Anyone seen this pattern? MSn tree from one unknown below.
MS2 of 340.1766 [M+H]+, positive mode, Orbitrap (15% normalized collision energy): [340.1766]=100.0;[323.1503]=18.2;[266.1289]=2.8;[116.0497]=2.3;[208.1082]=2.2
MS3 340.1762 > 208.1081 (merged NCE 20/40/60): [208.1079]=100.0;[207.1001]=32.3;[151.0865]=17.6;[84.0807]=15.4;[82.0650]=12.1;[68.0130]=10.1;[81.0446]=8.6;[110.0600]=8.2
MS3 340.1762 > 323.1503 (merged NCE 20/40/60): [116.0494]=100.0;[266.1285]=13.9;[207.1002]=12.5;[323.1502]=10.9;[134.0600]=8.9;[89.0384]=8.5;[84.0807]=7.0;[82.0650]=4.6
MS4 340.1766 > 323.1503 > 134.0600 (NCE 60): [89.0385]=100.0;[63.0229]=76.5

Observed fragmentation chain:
C18H22N5O2+ -(C8H8N2)-> C10H14N3O2+
C18H22N5O2+ -(H3N)-> C18H19N4O2+
Question: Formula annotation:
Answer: C18H21N5O2
Question: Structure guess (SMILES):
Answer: Cn1c(=O)cc(N2CCCC(N)C2)n(Cc2ccccc2C#N)c1=O
Question: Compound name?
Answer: Alogliptin
